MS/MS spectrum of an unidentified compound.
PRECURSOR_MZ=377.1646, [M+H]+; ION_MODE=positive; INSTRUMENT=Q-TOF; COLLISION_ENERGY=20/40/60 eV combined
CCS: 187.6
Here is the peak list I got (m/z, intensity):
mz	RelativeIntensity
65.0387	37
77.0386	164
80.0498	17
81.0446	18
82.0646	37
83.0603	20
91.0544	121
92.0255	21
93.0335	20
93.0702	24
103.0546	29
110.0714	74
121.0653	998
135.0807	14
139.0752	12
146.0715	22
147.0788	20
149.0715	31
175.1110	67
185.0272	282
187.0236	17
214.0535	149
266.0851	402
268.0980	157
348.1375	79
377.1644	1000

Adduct [M+H]+ -> M = 377.1646 - 1.0073 = 376.1573 Da
Elemental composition C18H24N4O3S (+1.1 ppm, RDBE 9), picked from 98 formulas within 10 ppm.
Interpretation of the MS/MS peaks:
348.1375 C17H22N3O3S+, loss of CH3N
266.0851 C13H16NO3S+, loss of C5H9N3
214.0535 C9H12NO3S+, loss of C9H13N3
185.0272 C8H9O3S+, loss of C10H16N4
121.0653 C8H9O+, loss of C10H16N4O2S
91.0544 C7H7+, loss of C11H18N4O3S
77.0386 C6H5+, loss of C12H20N4O3S; phenyl
Here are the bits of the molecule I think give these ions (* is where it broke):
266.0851 *C1CCN(S(=O)(=O)c2cccc(OCC)c2)CC1
185.0272 *S(=O)(=O)c1cccc(OCC)c1
121.0653 *c1cccc(OCC)c1
77.0386 *c1cccc(*)c1
Structure: N1Cc2cnn(C3CCN(S(=O)(=O)c4cccc(OCC)c4)CC3)c2C1 (C18H24N4O3S).
